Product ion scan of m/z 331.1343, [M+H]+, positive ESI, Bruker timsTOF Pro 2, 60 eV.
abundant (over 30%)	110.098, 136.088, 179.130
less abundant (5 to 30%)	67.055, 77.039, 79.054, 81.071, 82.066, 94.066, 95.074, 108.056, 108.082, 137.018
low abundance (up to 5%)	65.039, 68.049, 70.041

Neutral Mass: 330.1263
Precursor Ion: C15H19N6OS+
Fragments: 179.130 C9H15N4+; 137.018 C6H5N2S+; 136.088 C7H10N3+; 110.098 C7H12N+; 95.074 C6H9N+; 94.066 C6H8N+; 79.054 C6H7+; 67.055 C5H7+
Formula: C15H18N6OS
Rdbe: 10
Groups: tertiary amine, piperidine, thiophene
Smiles: c1ncn(CC2CCCN(Cc3nc(-c4ccsc4)no3)C2)n1
